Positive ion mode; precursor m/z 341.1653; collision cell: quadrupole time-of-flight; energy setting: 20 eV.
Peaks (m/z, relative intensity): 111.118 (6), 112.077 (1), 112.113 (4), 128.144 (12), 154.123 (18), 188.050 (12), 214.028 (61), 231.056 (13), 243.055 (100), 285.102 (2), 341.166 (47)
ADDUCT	[M+H]+
NEUTRAL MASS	340.1569
FORMULA	C15H24N4O3S
SMILES	CNS(=O)(=O)c1ccc(NC(=O)N2CC(C)(C)C2C(C)C)nc1
